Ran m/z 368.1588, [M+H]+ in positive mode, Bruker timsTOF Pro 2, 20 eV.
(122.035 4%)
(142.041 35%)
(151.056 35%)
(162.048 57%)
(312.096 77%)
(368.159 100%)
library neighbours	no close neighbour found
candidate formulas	C18H20F3N3O2 (+2.1 ppm), C8H18F5N9O2 (+3.2 ppm), C12H23ClFN7O3 (-5.4 ppm), C20H27ClFNS (-5.9 ppm), C14H26ClF4NO3 (-6.0 ppm); 77 CHNOPSFCl formulas within 10 ppm
formula	C18H20F3N3O2
fragments	312.096 C14H13F3N3O2+; 162.048 C5H6F2N3O+; 142.041 C5H5FN3O+
smiles	CC(C)Cn1ncc(C(=O)NC2c3cccc(F)c3OC2C)c1C(F)F
